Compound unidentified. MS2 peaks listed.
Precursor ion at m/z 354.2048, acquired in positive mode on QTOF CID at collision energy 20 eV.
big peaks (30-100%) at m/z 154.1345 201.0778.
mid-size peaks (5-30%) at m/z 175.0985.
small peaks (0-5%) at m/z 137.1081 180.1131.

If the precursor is [M+H]+, then M = 354.2048 - 1.0073 = 353.1975 Da.
Searched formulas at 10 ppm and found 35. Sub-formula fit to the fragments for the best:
C15H24FN7O2 -0.1 ppm, 100%
C20H26F3NO +2.5 ppm, 97%
C18H23N7O +3.2 ppm, 100%
C22H27NO3 -4.4 ppm, 97%
Tie-break: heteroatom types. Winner C18H23N7O (+3.2 ppm, RDBE 11); runner-up C15H24FN7O2 needs more element kinds.
Fragment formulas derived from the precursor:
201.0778 C10H9N4O+, loss of C8H15N3
175.0985 C9H11N4+, loss of C9H13N3O
154.1345 C8H16N3+, loss of C10H8N4O
137.1081 C8H13N2+, loss of C10H11N5O
Fragment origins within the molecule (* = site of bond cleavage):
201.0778 *C(=O)Nc1cc(C)nn1-c1ccccn1
175.0985 *Nc1cc(C)nn1-c1ccccn1
154.1345 *NCCc1c(C)nn(C)c1C
137.1081 *CCc1c(C)nn(C)c1C
Final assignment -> 3-[3-methyl-1-(pyridin-2-yl)-1H-pyrazol-5-yl]-1-[2-(1,3,5-trimethyl-1H-pyrazol-4-yl)ethyl]urea, C18H23N7O, Cc1cc(NC(=O)NCCc2c(C)nn(C)c2C)n(-c2ccccn2)n1
